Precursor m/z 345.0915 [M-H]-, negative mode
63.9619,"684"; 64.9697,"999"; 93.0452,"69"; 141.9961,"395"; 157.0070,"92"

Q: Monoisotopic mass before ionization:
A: 346.0987
Q: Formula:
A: C17H18N2O4S
Q: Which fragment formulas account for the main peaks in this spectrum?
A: 157.0070 C5H5N2O2S-, 64.9697 HO2S-, 63.9619 O2S-
Q: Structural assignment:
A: O=C(O)c1cncc(S(=O)(=O)N2CCC(Cc3ccccc3)C2)c1
Q: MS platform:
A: Orbitrap ID-X
Q: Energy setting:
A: 60% (normalized)
